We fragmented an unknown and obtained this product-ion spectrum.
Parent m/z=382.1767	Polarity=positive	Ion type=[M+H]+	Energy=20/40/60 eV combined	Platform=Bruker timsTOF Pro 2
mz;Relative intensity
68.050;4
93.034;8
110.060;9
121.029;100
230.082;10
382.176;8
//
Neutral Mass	381.1689
Precursor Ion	C21H24N3O4+
Fragments	230.082 C13H12NO3+, 121.029 C7H5O2+, 110.060 C6H8NO+
Formula	C21H23N3O4
Rdbe	12
Groups	amide, benzene ring, pyrrolidine
Name	3-(1-{4-[(3,5-dimethyl-1,2-oxazol-4-yl)methoxy]benzoyl}pyrrolidin-2-yl)-5-methyl-1,2-oxazole
Smiles	c1(C)onc(C)c1COc1ccc(C(=O)N2CCCC2c2cc(C)on2)cc1
